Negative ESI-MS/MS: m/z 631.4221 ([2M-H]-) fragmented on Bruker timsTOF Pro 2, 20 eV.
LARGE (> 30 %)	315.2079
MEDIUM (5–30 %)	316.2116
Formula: C19H28N2O2
